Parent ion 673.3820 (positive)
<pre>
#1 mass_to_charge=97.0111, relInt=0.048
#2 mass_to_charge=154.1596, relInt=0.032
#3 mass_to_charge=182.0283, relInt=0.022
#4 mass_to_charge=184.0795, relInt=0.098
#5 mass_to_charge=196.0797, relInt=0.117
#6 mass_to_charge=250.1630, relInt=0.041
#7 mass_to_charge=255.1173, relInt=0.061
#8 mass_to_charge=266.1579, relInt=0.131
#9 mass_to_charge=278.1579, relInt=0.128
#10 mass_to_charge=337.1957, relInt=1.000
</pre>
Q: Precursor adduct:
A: [2M+H]+
Q: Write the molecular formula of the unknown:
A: C18H28N2O2S
Q: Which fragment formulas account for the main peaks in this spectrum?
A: 278.1579 C16H24NOS+, 266.1579 C15H24NOS+, 196.0797 C10H14NOS+, 184.0795 C9H14NOS+, 97.0111 C5H5S+
Q: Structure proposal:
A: CC(=O)NCc1ccc(C(=O)N(CC(C)C)C2CCCCC2)s1
Q: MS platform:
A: Bruker timsTOF Pro 2
Q: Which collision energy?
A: 20/40/60 eV combined
Q: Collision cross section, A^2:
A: 257.8
